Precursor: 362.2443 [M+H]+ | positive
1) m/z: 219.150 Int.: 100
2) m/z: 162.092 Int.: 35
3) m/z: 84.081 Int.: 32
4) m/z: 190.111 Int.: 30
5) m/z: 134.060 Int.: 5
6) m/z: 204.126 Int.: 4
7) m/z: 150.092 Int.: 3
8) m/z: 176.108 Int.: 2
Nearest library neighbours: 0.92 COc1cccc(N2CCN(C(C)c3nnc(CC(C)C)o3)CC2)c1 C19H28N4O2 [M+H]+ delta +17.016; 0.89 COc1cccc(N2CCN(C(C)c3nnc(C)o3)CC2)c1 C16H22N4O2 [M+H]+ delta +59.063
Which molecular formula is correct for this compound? C20H31N3O3
In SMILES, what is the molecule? COc1cccc(N2CCN(C(C)C(=O)N3CC(C)OC(C)C3)CC2)c1
MS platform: Bruker timsTOF Pro 2
Energy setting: 40 eV
Collision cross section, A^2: 196.1
